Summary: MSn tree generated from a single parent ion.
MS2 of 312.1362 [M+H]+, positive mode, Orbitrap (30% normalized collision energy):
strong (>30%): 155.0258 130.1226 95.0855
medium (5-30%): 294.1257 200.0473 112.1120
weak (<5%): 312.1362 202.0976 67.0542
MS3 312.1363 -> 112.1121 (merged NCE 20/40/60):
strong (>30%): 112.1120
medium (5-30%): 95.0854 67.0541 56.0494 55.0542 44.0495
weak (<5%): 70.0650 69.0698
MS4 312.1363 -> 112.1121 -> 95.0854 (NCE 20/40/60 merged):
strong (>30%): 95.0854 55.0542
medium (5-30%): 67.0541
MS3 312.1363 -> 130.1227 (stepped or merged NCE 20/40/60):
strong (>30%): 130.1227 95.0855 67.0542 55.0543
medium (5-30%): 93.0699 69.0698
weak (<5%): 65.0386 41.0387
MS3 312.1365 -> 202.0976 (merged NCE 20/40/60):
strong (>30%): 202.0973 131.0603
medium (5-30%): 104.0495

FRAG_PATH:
C16H23ClNO3+ -(C9H9ClO3)-> C7H14N+ -(H3N)-> C7H11+
C16H23ClNO3+ -(C9H7ClO2)-> C7H16NO+
C16H23ClNO3+ -(C3H9ClNO)-> C13H14O2+
Formula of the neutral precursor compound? C16H22ClNO3
Inferred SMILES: C1CCC(NC(=O)Cc2cc(Cl)ccc2OC)C(CO)C1
